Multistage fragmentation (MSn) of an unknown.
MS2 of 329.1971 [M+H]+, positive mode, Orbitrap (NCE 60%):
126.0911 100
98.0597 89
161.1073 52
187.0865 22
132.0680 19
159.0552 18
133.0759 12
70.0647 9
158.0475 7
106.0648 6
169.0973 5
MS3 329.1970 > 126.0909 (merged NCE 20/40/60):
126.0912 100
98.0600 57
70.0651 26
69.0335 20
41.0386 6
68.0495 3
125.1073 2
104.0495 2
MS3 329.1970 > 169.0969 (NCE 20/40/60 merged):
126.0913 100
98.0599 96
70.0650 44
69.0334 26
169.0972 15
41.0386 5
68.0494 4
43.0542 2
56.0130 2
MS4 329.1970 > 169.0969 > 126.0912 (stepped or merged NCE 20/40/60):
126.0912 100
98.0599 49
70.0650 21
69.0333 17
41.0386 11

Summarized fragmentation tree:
C18H25N4O2+ -(C11H13N3O)-> C7H12NO+
C18H25N4O2+ -(C10H12N2)-> C8H13N2O2+ -(CHNO)-> C7H12NO+
Question: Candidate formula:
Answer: C18H24N4O2
Question: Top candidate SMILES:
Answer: CCn1cc(NC(=O)NCCCN2CCCC2=O)c2ccccc21
